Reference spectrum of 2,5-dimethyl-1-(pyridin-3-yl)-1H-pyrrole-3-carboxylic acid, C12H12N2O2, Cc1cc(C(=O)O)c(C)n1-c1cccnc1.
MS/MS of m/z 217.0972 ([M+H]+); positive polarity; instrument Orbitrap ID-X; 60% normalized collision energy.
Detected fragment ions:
79.0416 68 C5H5N+
80.0494 133 C5H6N+
117.0573 297
130.0652 252
131.0730 94
144.0808 89
156.0681 125 C10H8N2+
157.0761 999 C10H9N2+
158.0838 343 C10H10N2+
171.0918 217 C11H11N2+
173.1075 102 C11H13N2+
201.0659 82 C11H9N2O2+
